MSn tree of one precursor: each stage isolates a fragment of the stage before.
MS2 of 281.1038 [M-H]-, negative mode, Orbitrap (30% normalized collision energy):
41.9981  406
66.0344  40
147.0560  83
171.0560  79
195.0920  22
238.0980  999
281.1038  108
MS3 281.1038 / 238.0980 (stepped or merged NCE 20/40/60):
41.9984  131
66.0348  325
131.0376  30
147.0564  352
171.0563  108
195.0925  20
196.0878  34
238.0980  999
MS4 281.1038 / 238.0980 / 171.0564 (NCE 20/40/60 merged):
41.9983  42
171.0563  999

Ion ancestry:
C15H13N4O2-, minus CHNO gives C14H12N3O-, minus C4H5N gives C10H7N2O-
Formula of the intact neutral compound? C15H14N4O2. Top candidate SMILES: CC(=C1C(=O)Nc2ccc(NC(N)=O)cc21)c1ccc[nH]1.
